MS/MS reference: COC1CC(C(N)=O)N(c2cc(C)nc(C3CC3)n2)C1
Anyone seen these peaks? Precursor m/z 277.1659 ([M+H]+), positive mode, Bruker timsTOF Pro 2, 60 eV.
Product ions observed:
major (30-100%): 160.0874 [C9H10N3+] 174.1032 [C10H12N3+] 133.0765 [C8H9N2+]
moderate (5-30%): 92.0503 200.1187 [C12H14N3+] 107.0607 [C6H7N2+] 162.1026 [C9H12N3+] 132.0684 [C8H8N2+] 147.0920 [C9H11N2+] 131.0609 [C8H7N2+] 143.0610 [C9H7N2+] 119.0607 [C7H7N2+]
CCS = 164.9
